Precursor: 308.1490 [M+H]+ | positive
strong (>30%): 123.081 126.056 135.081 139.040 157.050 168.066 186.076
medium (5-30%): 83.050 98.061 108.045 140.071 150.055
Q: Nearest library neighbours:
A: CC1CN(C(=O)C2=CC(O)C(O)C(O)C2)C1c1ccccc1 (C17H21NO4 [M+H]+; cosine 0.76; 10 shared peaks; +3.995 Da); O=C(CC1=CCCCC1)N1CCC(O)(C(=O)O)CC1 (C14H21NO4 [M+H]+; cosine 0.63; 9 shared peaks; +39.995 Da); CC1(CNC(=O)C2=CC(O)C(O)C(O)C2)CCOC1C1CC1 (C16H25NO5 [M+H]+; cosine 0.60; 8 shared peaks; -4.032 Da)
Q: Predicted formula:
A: C16H21NO5
Q: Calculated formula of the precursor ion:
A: C16H22NO5+
Q: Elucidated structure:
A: CC1(C)CN(C(=O)C2=CC(O)C(O)C(O)C2)C1c1ccco1
Q: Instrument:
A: Bruker timsTOF Pro 2
Q: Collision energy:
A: 20 eV
Q: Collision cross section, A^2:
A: 171.8
